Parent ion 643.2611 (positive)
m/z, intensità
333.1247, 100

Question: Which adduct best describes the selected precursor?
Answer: [2M+Na]+
Question: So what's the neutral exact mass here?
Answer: 310.1351
Question: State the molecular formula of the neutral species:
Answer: C15H22N2O3S
Question: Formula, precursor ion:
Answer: C30H44N4NaO6S2+
Question: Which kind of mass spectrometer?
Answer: Bruker timsTOF Pro 2
Question: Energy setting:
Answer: 40 eV
Question: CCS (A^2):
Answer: 254.2
